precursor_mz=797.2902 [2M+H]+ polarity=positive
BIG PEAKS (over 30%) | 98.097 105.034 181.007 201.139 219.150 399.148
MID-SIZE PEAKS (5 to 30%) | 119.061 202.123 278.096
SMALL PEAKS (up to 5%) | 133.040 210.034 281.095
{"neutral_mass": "398.1413", "formula": "C20H22N4O3S", "fragments": "399.148 C20H23N4O3S+, 219.150 C13H19N2O+, 201.139 C13H17N2+", "name": "N-[(1-{1H-pyrrolo[2,3-b]pyridine-3-sulfonyl}piperidin-2-yl)methyl]benzamide", "smiles": "O=C(NCC1CCCCN1S(=O)(=O)c1c[nH]c2ncccc12)c1ccccc1", "instrument": "Bruker timsTOF Pro 2", "collision_energy": "60 eV", "ccs": "267.1"}
